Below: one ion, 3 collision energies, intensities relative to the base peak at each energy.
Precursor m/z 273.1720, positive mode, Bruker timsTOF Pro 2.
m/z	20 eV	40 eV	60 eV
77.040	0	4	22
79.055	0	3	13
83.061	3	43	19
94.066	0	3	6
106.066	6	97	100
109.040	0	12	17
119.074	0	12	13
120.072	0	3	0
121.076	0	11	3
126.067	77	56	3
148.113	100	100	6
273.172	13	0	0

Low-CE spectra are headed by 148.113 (C10H14N+); high-CE spectra are headed by 106.066 (C7H8N+).
ADDUCT: [M+H]+
FORMULA: C15H20N4O
SMILES: CCCNc1ccc(CNC(=O)c2ccnn2C)cc1
NAME: 1-methyl-N-{[4-(propylamino)phenyl]methyl}-1H-pyrazole-5-carboxamide
